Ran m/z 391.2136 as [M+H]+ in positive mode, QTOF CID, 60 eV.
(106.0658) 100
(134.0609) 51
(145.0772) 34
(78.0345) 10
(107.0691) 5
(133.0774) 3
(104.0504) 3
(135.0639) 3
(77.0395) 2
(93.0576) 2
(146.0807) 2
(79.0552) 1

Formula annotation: C23H26N4O2
Diagnostic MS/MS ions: 77.0395 = phenyl
Library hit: rac-N-[(1R,2R)-2-hydroxy-4-[(2-phenyl-1H-imidazol-1-yl)methyl]cyclopentyl]-3-(pyridin-2-yl)propanamide
Predicted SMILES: O=C(CCc1ccccn1)NC1CC(Cn2ccnc2-c2ccccc2)CC1O
